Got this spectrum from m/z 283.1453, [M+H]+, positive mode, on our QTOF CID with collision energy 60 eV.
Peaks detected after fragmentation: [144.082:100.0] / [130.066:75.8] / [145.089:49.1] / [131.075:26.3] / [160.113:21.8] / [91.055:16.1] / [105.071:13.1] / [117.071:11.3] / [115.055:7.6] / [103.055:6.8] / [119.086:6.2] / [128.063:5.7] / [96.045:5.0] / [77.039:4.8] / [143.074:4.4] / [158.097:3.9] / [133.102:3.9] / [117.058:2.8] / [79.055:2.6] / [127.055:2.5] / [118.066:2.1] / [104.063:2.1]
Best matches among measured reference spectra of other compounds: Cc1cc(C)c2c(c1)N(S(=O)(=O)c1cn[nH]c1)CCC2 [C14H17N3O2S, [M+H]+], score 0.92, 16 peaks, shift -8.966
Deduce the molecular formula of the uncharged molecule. C17H18N2O2
Identify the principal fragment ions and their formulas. 160.113 C11H14N+; 145.089 C10H11N+; 144.082 C10H10N+; 131.075 C9H9N+; 130.066 C9H8N+; 117.071 C9H9+; 105.071 C8H9+; 91.055 C7H7+
Best-matching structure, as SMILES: Cc1cc2c(cc1C)N(C(=O)COc1cccnc1)CC2
